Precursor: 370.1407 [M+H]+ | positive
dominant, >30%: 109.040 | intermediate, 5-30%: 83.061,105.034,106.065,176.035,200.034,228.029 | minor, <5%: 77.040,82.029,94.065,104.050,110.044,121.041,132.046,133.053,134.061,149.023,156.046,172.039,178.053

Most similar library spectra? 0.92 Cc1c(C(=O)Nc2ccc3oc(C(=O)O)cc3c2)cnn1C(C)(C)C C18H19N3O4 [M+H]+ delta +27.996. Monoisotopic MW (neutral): 369.1325. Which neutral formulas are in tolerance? C12H19N9O3S (+0.7 ppm), C19H19N3O5 (+2.6 ppm), C12H19F4N7S (-6.6 ppm), C15H21FN5O3P (-8.6 ppm); 90 CHNOPSFCl formulas within 10 ppm. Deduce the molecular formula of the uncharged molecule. C19H19N3O5. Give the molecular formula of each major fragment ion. 176.035 C9H6NO3+; 172.039 C10H6NO2+; 132.046 C8H6NO+; 121.041 C6H5N2O+; 109.040 C5H5N2O+; 106.065 C7H8N+; 104.050 C7H6N+; 83.061 C4H7N2+. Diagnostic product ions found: 77.040 = phenyl. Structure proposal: Cc1c(C(=O)Nc2ccc3oc(C(=O)O)cc3c2)cnn1C1CCOCC1. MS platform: Bruker timsTOF Pro 2. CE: 60 eV. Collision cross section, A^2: 195.8.
